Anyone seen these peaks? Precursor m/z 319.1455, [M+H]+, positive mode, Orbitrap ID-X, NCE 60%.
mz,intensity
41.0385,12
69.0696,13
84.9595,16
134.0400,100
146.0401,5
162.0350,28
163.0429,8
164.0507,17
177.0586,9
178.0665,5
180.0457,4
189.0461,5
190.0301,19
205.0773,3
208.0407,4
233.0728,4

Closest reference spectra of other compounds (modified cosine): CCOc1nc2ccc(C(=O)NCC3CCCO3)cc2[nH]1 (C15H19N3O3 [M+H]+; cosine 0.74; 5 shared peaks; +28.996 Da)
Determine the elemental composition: C17H19FN2O3
Write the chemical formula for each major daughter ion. 190.0301 C10H5FNO2+; 162.0350 C9H5FNO+; 134.0400 C8H5FN+
Identify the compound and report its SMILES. CCC1(C)COCCN1C(=O)c1cc(=O)[nH]c2ccc(F)cc12
